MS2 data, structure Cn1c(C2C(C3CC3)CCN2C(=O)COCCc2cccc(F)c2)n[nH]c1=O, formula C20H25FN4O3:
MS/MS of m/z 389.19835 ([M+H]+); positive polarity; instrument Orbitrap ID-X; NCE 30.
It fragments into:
- LARGE (above 30% of base peak): 192.11314, 123.06012, 112.05019, 110.09609
- MEDIUM (5-30%): 389.19922, 290.15564, 262.16086, 180.11314
